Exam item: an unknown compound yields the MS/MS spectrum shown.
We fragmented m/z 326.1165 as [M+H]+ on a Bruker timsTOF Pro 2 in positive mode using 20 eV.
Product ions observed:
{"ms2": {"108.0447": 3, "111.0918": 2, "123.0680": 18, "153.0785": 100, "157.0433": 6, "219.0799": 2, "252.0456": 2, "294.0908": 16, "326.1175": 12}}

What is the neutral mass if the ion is [M+H]+? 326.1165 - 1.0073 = 325.1092 Da.
The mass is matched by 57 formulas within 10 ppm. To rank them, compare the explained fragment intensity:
C14H19N3O4S -1.2 ppm, 100%
C9H20ClN7O2S +1.4 ppm, 97%
C12H13F2N7O2 -2.0 ppm, 96%
C12H21FNO6P +0.5 ppm, 93%
Equal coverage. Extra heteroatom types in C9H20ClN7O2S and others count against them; C14H19N3O4S stands (-1.2 ppm, RDBE 7).
The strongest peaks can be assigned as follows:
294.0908 C13H16N3O3S+, loss of methanol (CH4O)
157.0433 C6H9N2OS+, loss of C8H11NO3
153.0785 C8H11NO2+, loss of C6H9N2O2S
123.0680 C7H9NO+, loss of C7H11N2O3S
Interpreted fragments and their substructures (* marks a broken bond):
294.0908 *COc1ccc(NS(=O)(=O)c2cn(C(C)C)cn2)cc1
153.0785 *Nc1ccc(OCOC)cc1
123.0680 *COc1ccc(N*)cc1
Record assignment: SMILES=COCOc1ccc(NS(=O)(=O)c2cn(C(C)C)cn2)cc1; formula=C14H19N3O4S
